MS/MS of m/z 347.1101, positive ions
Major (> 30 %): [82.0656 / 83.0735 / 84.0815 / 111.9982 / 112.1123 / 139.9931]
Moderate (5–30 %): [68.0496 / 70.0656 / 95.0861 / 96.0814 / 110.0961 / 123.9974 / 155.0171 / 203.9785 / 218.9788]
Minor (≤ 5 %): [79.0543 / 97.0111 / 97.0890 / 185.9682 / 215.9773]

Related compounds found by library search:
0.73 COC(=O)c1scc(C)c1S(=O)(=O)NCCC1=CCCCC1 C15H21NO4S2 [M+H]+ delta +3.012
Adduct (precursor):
[M+H]+
Empirical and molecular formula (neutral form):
C14H22N2O4S2
Any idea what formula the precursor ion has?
C14H23N2O4S2+
Fragmentation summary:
139.9931 C6H4O2S+; 112.1123 C7H14N+; 84.0815 C5H10N+; 83.0735 C5H9N+; 82.0656 C5H8N+
SMILES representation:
COC(=O)c1scc(C)c1S(=O)(=O)NC(C)C1CCCNC1
MS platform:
Bruker timsTOF Pro 2
Energy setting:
60 eV
Collision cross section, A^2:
173.7
